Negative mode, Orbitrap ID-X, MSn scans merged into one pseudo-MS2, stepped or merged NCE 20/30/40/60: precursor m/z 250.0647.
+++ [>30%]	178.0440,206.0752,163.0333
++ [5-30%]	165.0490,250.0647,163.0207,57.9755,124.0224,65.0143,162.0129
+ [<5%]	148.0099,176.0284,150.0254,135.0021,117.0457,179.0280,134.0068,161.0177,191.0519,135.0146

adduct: [M-H]-
formula: C11H13N3O2S
fragments: 206.0752 C10H12N3S-; 178.0440 C8H8N3S-; 176.0284 C8H6N3S-; 165.0490 C8H9N2S-; 163.0333 C8H7N2S-; 163.0207 C7H5N3S-; 162.0129 C7H4N3S-; 148.0099 C7H4N2S-
smiles: C(=O)(O)C(C)Nc1ncnc2sc(C)c(C)c12
